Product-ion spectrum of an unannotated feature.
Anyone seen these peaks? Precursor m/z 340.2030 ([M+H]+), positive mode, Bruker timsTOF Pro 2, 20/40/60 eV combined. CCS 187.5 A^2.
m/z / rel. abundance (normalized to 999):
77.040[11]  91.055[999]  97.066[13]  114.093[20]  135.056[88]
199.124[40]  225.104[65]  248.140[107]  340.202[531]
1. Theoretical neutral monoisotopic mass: 339.1947
2. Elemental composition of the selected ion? C20H26N3O2+
3. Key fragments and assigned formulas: 248.140 C13H18N3O2+, 225.104 C14H13N2O+, 135.056 C7H7N2O+, 91.055 C7H7+
4. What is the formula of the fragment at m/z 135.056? C7H7N2O+
5. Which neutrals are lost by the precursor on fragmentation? C7H8 (toluene) to 248.140
6. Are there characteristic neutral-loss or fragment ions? 91.055 = benzyl/tropylium
7. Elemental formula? C20H25N3O2
8. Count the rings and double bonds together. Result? 10
9. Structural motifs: amide, benzene ring, pyrazole
10. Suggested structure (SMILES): O=C(c1cc(C2CC2)[nH]n1)N(Cc1ccccc1)CC1CCOCC1
